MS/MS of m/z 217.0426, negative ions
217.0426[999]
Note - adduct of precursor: [M-H]-
Calculate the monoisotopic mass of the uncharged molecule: 218.0498
Candidate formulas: C13H11ClO (+0.2 ppm), C12H11O2P (+1.0 ppm), C5H13Cl2FN4 (-1.2 ppm); 7 CHNOPSFCl formulas within 5 ppm
Composition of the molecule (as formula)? C13H11ClO
Instrument: Orbitrap ID-X
Which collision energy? stepped or merged NCE 20/60
